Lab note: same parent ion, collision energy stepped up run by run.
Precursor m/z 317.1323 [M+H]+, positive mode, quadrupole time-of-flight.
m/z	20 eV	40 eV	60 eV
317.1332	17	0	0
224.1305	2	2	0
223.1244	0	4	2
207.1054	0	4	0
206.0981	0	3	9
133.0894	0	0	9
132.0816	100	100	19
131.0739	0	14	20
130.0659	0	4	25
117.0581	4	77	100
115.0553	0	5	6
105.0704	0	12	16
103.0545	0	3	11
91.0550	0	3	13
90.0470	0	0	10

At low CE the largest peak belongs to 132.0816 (C9H10N+); by high CE, 117.0581 (C8H7N+) is largest.
Question: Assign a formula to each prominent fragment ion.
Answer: 132.0816 C9H10N+, 131.0739 C9H9N+, 130.0659 C9H8N+, 117.0581 C8H7N+, 105.0704 C8H9+, 103.0545 C8H7+, 91.0550 C7H7+
Question: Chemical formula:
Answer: C17H20N2O2S
Question: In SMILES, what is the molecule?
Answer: CCS(=O)(=O)c1ccccc1NCc1ccc2c(c1)CNC2
